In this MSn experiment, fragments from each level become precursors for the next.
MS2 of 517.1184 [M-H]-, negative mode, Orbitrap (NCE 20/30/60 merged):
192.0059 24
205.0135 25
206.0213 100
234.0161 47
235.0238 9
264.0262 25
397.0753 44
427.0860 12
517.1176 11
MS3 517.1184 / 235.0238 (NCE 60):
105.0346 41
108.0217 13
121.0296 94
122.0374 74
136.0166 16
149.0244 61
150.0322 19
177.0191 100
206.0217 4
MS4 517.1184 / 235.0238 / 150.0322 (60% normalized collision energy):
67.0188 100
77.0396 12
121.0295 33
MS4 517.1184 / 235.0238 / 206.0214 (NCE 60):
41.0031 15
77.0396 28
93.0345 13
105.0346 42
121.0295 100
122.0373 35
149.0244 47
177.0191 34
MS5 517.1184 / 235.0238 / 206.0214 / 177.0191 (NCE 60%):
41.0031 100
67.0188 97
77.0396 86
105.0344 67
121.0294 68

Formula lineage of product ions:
C21H25O15-, minus C10H18O9 gives C11H7O6-, minus C3HO3 gives C8H6O3-
C21H25O15-, minus C10H18O9 gives C11H7O6-, minus CHO gives C10H6O5-, minus CHO gives C9H5O4-
Molecular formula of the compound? C21H26O15. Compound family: Coumarin glycosides. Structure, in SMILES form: O=c1ccc2c(O)c(C3OC(CO)C(O)C(O)C3O)c(O)c(OC3OC(CO)C(O)C(O)C3O)c2o1.
